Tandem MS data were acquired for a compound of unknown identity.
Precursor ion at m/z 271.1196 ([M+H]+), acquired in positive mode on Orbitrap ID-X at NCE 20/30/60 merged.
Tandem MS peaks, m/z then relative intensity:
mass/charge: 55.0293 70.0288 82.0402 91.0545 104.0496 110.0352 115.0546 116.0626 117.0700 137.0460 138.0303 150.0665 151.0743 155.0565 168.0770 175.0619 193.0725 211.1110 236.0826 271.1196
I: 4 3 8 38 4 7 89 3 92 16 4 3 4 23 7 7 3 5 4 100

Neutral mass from [M+H]+: 271.1196 - 1.0073 = 270.1123 Da.
Mass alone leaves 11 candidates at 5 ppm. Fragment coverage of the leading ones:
C6H16ClFN8O +1.3 ppm, 88%
C11H15FN4O3 -1.8 ppm, 95%
C14H14N4O2 +2.4 ppm, 99%
The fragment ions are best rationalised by C14H14N4O2 (delta +2.4 ppm, RDBE 10).
Major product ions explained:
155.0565 C5H7N4O2+, loss of C9H8
137.0460 C5H5N4O+, loss of C9H10O
117.0700 C9H9+, loss of C5H6N4O2
115.0546 C9H7+, loss of C5H8N4O2
91.0545 C7H7+, loss of C7H8N4O2
So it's O=C(NO)c1cnc(NC2(c3ccccc3)CC2)nc1, which fits C14H14N4O2.
